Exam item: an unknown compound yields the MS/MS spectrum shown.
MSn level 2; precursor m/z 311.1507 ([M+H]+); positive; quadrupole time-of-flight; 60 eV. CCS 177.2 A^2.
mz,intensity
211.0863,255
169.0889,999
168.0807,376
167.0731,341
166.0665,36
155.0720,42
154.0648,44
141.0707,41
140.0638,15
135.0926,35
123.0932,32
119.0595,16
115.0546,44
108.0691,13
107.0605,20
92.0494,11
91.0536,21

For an [M+H]+ ion, the uncharged species has mass 311.1507 - 1.0073 = 310.1434 Da.
Within 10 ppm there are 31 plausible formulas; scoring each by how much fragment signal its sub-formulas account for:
C17H18N4O2 +1.4 ppm, 100%
C9H22N6O4S +3.5 ppm, 93%
C10H15FN10O +6.4 ppm, 100%
C15H17F3N4 +9.3 ppm, 88%
C14H22N4O2S -9.4 ppm, 88%
Candidate C17H18N4O2 preferred (+1.4 ppm, RDBE 11); candidates such as C10H15FN10O achieve the same coverage only with more heteroatom kinds.
Candidate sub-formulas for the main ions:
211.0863 C13H11N2O+, loss of C4H8N2O
169.0889 C12H11N+, loss of C5H8N3O2
168.0807 C12H10N+, loss of C5H9N3O2
167.0731 C12H9N+, loss of C5H10N3O2
166.0665 C12H8N+, loss of C5H11N3O2
155.0720 C11H9N+, loss of C6H10N3O2
154.0648 C11H8N+, loss of C6H11N3O2
135.0926 C8H11N2+, loss of C9H8N2O2
Suggested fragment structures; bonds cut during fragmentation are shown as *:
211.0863 *C(=O)NCc1ccc(-c2cccnc2)cc1
169.0889 *Cc1ccc(-c2cccnc2)cc1
168.0807 *Cc1ccc(-c2cccnc2)cc1
167.0731 *Cc1ccc(-c2cccnc2)cc1
Output: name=3-oxo-N-{[4-(pyridin-3-yl)phenyl]methyl}piperazine-1-carboxamide; formula=C17H18N4O2; smiles=O=C1CN(C(=O)NCc2ccc(-c3cccnc3)cc2)CCN1
